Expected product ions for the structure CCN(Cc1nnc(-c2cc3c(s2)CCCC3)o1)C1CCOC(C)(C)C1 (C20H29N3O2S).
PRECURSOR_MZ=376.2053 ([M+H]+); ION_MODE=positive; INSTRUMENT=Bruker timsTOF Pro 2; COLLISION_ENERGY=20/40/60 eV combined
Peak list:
376.206,"197" [C20H30N3O2S+]
264.118,"53" [C13H18N3OS+]
170.155,"999" [C10H20NO+]
165.038,"42"
114.092,"484" [C6H12NO+]
113.097,"35" [C7H13O+]
86.097,"57" [C5H12N+]
85.065,"71" [C5H9O+]
Ion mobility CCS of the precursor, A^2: 203.9
